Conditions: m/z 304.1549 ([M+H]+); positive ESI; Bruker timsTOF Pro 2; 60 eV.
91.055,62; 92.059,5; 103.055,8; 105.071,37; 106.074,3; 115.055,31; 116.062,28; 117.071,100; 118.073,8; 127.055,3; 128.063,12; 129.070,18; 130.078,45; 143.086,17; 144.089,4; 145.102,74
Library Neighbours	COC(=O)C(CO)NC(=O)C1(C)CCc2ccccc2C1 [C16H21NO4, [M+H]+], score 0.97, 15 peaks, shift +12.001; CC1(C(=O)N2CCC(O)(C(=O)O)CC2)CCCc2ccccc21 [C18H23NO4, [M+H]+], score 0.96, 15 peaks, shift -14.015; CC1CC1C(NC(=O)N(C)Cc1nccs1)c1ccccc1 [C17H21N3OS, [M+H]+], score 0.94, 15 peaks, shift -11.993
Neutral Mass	303.1471
Formula	C17H21NO4
Fragments	145.102 C11H13+; 117.071 C9H9+; 91.055 C7H7+
Diagnostic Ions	91.055 = benzyl/tropylium
Rdbe	8
Smiles	CC1(C(=O)N2CCOC(C(=O)O)C2)CCCc2ccccc21
